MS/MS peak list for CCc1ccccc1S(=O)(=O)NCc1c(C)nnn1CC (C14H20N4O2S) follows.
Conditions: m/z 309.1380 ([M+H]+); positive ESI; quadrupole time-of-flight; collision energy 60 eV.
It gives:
No.	mass/charge	height	ion
1	68.0506	10
2	69.0461	4
3	77.0396	100	C6H5+
4	79.0552	83	C6H7+
5	82.0533	4
6	83.0612	29
7	84.0564	21	C3H6N3+
8	91.0549	10	C7H7+
9	96.0558	14	C4H6N3+
10	103.0548	79	C8H7+
11	105.0705	87	C8H9+
12	111.0673	25	C4H7N4+
13	112.0878	3	C5H10N3+
14	124.0873	3	C6H10N3+
15	125.0825	6	C5H9N4+
16	139.0985	5	C6H11N4+
